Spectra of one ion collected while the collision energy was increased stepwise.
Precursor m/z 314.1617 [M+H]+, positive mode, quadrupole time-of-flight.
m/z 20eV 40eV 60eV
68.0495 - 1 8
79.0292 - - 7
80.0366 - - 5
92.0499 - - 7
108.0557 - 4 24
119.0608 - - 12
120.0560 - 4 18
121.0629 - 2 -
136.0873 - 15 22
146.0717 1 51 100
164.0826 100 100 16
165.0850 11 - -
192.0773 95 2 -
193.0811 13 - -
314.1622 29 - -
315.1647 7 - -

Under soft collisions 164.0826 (C8H10N3O+) leads; under hard collisions 146.0717 (C8H8N3+) leads.
fragments	192.0773 C9H10N3O2+; 164.0826 C8H10N3O+; 146.0717 C8H8N3+; 136.0873 C7H10N3+; 120.0560 C6H6N3+; 119.0608 C7H7N2+; 108.0557 C5H6N3+
formula	C16H19N5O2
name	4-hydroxy-N-[(5-methylpyridin-2-yl)methyl]-1-(pyrimidin-4-yl)pyrrolidine-2-carboxamide
smiles	Cc1ccc(CNC(=O)C2CC(O)CN2c2ccncn2)nc1
